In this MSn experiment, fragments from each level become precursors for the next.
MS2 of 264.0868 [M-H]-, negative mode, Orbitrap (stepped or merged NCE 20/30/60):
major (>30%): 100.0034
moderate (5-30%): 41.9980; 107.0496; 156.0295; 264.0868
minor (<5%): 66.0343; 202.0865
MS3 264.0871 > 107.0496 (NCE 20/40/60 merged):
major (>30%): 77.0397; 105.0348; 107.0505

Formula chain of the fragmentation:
C13H14NO5- -(C6H7NO4)-> C7H7O-
Q: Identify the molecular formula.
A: C13H15NO5
Q: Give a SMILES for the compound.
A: O=C(O)C1C(O)CCN1C(=O)OCc1ccccc1
